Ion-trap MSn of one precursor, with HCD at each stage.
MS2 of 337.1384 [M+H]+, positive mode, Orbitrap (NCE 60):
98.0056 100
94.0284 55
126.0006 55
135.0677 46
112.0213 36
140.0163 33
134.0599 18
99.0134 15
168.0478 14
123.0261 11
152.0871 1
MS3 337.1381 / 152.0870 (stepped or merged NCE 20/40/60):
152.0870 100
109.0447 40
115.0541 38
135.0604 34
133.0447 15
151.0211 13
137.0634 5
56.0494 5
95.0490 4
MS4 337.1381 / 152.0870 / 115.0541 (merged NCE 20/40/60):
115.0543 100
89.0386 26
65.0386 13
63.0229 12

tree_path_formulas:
C17H22FN2O2S+, minus C8H11NO2S gives C9H11FN+, minus FH4N gives C9H7+
formula: C17H21FN2O2S
smiles: CC(O)(CNCc1cnc(C2CCCO2)s1)c1ccc(F)cc1
